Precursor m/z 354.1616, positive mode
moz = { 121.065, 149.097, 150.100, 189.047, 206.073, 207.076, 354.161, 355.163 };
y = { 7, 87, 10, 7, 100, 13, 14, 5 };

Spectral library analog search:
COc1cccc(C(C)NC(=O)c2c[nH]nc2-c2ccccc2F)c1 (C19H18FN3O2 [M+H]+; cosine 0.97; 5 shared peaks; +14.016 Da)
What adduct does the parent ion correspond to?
[M+H]+
Enter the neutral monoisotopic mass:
353.1540
Give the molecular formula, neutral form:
C20H20FN3O2
Which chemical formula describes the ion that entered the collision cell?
C20H21FN3O2+
Annotated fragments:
206.073 C10H9FN3O+; 189.047 C10H6FN2O+; 149.097 C10H13O+; 121.065 C8H9O+
Which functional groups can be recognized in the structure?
amide; benzene ring; pyrazole; aryl fluoride
Molecular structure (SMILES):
CCOc1cccc(C(C)NC(=O)c2c[nH]nc2-c2ccccc2F)c1
Q: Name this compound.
N-[1-(3-ethoxyphenyl)ethyl]-3-(2-fluorophenyl)-1H-pyrazole-4-carboxamide
Instrument:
Bruker timsTOF Pro 2
Collision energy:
20 eV
Collision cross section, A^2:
183.9
